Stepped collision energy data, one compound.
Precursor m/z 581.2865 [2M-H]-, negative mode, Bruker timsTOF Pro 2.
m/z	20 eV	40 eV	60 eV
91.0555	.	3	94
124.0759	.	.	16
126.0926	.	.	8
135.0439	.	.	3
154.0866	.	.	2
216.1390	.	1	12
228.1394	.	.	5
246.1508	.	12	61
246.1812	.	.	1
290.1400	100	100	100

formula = C16H21NO4
name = 4-({[2-(oxan-3-yl)ethyl]carbamoyl}methyl)benzoic acid
smiles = O=C(Cc1ccc(C(=O)O)cc1)NCCC1CCCOC1
